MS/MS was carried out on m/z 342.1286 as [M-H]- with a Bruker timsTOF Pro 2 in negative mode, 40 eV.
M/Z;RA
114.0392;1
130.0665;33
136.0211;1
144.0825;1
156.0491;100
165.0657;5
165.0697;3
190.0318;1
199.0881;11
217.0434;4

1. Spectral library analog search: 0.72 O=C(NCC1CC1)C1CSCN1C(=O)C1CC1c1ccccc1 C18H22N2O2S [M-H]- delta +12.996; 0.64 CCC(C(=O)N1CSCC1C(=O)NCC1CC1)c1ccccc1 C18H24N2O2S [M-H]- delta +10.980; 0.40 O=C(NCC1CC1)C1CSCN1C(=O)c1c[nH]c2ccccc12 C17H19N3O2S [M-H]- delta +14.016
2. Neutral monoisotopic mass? 343.1354
3. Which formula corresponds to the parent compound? C18H21N3O2S
4. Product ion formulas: 199.0881 C12H11N2O-; 156.0491 C7H10NOS-; 130.0665 C9H8N-
5. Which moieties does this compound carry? amide; thioether; benzene ring; indole
6. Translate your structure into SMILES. Cn1c(C(=O)N2CSCC2C(=O)NCC2CC2)cc2ccccc21
7. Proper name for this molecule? N-(cyclopropylmethyl)-3-(1-methyl-1H-indole-2-carbonyl)-1,3-thiazolidine-4-carboxamide
